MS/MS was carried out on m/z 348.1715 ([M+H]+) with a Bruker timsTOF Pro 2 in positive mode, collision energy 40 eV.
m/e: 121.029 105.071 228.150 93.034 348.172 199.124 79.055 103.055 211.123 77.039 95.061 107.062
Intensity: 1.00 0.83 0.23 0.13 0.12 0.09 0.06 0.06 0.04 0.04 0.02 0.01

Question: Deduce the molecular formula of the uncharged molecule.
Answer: C21H21N3O2
Question: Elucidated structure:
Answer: O=C(c1cccc(O)c1)N1CCc2c(ncn2CCc2ccccc2)C1
